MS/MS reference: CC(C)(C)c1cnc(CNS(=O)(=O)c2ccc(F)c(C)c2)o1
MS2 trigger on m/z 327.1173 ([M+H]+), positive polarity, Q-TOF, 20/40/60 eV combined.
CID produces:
mz 79.054 intens 10
mz 80.050 intens 8 [C5H6N+]
mz 81.058 intens 13 [C5H7N+]
mz 94.065 intens 17 [C6H8N+]
mz 96.081 intens 91 [C6H10N+]
mz 109.045 intens 19 [C7H6F+]
mz 138.092 intens 100 [C8H12NO+]
mz 327.118 intens 71 [C15H20FN2O3S+]
Ion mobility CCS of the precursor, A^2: 180.8
